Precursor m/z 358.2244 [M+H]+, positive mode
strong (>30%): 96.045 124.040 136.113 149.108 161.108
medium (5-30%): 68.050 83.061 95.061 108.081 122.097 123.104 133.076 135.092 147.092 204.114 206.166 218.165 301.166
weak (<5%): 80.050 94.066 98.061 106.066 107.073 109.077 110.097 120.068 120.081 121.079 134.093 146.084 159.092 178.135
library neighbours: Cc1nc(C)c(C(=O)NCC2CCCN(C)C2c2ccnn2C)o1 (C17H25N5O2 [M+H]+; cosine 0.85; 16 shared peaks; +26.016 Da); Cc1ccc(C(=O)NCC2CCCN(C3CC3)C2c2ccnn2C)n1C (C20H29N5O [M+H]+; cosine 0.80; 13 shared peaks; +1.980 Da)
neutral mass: 357.2165
formula: C19H27N5O2
precursor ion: C19H28N5O2+
fragments: 161.108 C10H13N2+; 149.108 C9H13N2+; 136.113 C9H14N+; 135.092 C8H11N2+; 124.040 C6H6NO2+; 122.097 C8H12N+; 96.045 C5H6NO+; 95.061 C5H7N2+
rdbe: 9
smiles: Cc1nc(C)c(C(=O)NCC2CCCN(C3CC3)C2c2ccnn2C)o1
instrument: Bruker timsTOF Pro 2
collision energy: 40 eV
ccs: 189.9
